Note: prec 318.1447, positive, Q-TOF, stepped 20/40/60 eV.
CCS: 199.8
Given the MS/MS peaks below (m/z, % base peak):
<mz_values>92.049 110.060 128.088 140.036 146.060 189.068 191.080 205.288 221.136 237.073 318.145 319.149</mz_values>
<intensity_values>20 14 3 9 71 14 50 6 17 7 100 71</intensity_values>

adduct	[M+H]+
formula	C16H19N3O4
groups	amide, lactam, pyridine, morpholine
smiles	CN1C(=O)COC(C(=O)N2CCOC3CC32)C1c1cccnc1
